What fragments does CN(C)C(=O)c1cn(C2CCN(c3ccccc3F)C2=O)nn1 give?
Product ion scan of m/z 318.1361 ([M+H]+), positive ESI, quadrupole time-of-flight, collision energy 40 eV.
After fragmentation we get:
Abundant [30-100%] | 122.040 [C7H5FN+], 150.072 [C9H9FN+], 178.067 [C10H9FNO+]
Less abundant [5-30%] | 96.045, 111.048 [C6H6FN+], 124.056 [C7H7FN+], 130.065 [C9H8N+], 135.048 [C8H6FN+], 137.027
Low abundance [0-5%] | 72.044 [C3H6NO+], 95.029 [C6H4F+], 103.055 [C8H7+], 109.046 [C7H6F+], 123.061 [C8H8F+], 133.045 [C9H6F+], 148.056 [C9H7FN+], 150.035 [C8H5FNO+], 158.060 [C10H8NO+]
Collision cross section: 174.6
